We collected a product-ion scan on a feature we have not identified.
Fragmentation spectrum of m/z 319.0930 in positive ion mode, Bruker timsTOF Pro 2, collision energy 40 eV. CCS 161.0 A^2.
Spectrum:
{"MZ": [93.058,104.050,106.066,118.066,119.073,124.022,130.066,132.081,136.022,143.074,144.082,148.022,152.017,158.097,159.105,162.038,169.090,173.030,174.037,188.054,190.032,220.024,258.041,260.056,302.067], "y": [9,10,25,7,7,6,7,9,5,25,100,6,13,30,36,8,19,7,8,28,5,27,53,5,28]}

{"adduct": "[M+H]+", "formula": "C13H16F2N2O3S", "name": "2-[1-(2-difluoromethanesulfonylphenyl)pyrrolidin-3-yl]acetamide", "smiles": "NC(=O)CC1CCN(c2ccccc2S(=O)(=O)C(F)F)C1"}
